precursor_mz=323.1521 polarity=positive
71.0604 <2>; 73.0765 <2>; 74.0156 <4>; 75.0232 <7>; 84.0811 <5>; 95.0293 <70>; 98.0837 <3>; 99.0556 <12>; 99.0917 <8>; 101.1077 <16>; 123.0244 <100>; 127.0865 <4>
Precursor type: [M+H]+
Provide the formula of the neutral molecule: C15H19FN4O3
Which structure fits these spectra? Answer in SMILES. NC(=O)N1CCCN(C(=O)CNC(=O)c2cccc(F)c2)CC1
MS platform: Bruker timsTOF Pro 2
Which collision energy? 60 eV
CCS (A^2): 168.7
